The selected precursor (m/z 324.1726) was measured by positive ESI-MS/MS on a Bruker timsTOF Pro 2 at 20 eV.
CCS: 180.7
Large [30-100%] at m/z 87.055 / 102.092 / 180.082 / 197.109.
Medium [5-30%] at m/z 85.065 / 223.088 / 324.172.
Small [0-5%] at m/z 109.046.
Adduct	[M+H]+
Formula	C16H22FN3O3
Fragments	197.109 C10H14FN2O+; 180.082 C10H11FNO+; 102.092 C5H12NO+
Smiles	O=C(Cc1ccc(F)cc1)NCCNC(=O)NCC1CCCO1
